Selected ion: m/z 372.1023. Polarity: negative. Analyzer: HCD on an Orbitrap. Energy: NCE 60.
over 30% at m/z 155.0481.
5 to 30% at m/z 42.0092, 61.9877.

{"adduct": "[M+Cl]-", "candidate_formulas": "C21H15N5 (+0.5 ppm), C15H22F3NO2S (+1.7 ppm), C10H18ClF2N9 (-3.8 ppm); 27 CHNOPSFCl formulas within 5 ppm", "formula": "C21H15N5", "smiles": "c1ccc(-c2ccc(-n3nnnc3-c3c[nH]c4ccccc34)cc2)cc1"}
